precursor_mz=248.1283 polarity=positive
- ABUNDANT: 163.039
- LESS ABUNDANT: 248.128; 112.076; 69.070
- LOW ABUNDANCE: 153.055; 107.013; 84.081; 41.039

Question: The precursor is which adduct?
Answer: [M+H]+
Question: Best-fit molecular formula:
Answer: C14H17NO3
Question: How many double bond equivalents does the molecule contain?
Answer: 7
Question: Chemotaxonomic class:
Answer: Organoheterocyclic compounds > Piperidines > N-acylpiperidines
Question: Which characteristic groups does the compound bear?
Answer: amide, benzene ring, piperidine
Question: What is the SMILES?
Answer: C1CCCCN1C(=O)c1ccc2c(c1)OCCO2
Question: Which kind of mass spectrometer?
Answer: Orbitrap ID-X
Question: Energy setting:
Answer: NCE 45%
